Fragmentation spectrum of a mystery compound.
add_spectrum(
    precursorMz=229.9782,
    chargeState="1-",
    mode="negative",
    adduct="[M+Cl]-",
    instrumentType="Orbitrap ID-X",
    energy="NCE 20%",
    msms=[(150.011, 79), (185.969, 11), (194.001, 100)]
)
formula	C9H6ClNO2
groups	carboxylic acid; benzene ring; indole; aryl chloride
smiles	O=C(O)c1cc2cc(Cl)ccc2[nH]1
name	5-Chloroindole-2-carboxylic acid
